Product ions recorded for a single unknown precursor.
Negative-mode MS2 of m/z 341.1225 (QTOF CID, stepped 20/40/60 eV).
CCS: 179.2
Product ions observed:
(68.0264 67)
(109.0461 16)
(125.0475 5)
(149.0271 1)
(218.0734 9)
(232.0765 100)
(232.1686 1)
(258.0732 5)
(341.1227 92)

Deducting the [M-H]- adduct from the precursor gives 341.1225 + 1.0073 = 342.1298 Da.
There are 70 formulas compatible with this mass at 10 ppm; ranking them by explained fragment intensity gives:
C18H16F2N4O +1.6 ppm, 100%
C10H18ClF3N8 +0.8 ppm, 99%
C8H14F4N10O +2.8 ppm, 99%
C13H16F6N4 +5.4 ppm, 99%
Both C18H16F2N4O and C13H16F6N4 annotate the same product ions, yet the formula is C18H16F2N4O (+1.6 ppm, RDBE 12).
The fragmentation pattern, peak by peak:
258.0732 C15H10F2NO-, loss of C3H5N3
232.0765 C16H10NO-, loss of C2H5F2N3
218.0734 C11H9FN3O-, loss of C7H6FN
125.0475 C4H5N4O-, loss of C14H10F2
109.0461 C7H6F-, loss of C11H9FN4O
68.0264 C2H2N3-, loss of C16H13F2NO
Verdict: C(=O)(Cn1cncn1)NC(Cc1cccc(F)c1)c1cccc(F)c1 (formula C18H16F2N4O).
Chiral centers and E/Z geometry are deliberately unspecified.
